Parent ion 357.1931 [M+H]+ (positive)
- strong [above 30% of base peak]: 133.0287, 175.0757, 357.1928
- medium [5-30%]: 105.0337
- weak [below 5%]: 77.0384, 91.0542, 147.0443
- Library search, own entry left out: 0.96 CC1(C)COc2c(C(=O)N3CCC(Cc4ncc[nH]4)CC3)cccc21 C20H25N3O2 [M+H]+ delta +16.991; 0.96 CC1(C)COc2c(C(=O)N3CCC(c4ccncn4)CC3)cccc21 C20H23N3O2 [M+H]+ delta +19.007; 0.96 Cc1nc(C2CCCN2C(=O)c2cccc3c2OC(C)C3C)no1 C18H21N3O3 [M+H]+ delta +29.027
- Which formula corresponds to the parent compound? C19H24N4O3
- Name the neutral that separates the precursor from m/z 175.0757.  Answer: C8H14N4O
- Do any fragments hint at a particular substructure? 105.0337 = benzoyl; 77.0384 = phenyl
- Best-matching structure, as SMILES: COC1CN(C(=O)c2cccc3c2OCC3(C)C)CC1c1cn(C)nn1
- MS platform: Bruker timsTOF Pro 2
- Which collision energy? 20/40/60 eV combined
- Collision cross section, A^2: 187.7
